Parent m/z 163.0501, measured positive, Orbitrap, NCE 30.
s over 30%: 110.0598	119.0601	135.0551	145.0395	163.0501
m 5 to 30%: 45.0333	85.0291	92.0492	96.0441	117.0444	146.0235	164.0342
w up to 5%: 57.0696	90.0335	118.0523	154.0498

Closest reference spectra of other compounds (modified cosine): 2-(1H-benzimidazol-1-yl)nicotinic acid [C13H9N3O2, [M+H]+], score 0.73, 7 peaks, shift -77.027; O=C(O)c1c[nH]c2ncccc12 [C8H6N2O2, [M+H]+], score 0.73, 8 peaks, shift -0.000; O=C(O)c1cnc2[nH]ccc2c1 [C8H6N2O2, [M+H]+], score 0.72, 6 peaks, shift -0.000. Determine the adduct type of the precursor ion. [M+H]+. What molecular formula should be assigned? C8H6N2O2. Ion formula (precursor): C8H7N2O2+. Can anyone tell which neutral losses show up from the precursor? H3N (ammonia) to 146.0235; H2O (water) to 145.0395; CO (carbon monoxide) to 135.0551; CO2 (carbon dioxide) to 119.0601. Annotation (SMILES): O=C(O)c1cnn2ccccc12.
